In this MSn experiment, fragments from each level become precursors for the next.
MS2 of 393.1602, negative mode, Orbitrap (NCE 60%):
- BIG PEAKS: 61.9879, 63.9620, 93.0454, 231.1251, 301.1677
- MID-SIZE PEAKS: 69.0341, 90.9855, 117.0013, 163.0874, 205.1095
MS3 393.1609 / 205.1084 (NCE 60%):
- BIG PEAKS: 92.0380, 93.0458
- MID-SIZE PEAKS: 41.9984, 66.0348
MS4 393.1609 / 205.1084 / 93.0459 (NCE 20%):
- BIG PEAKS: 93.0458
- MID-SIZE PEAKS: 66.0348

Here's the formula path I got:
C18H25N4O4S-, minus C8H12O3S gives C10H13N4O-, minus C5H8N2O gives C5H5N2-
1. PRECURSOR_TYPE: [M-H]-
2. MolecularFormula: C18H26N4O4S
3. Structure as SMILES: CC(C)C(=O)Nc1cc(C(=O)N2CCN(C3CCS(=O)(=O)C3)CC2)ccn1
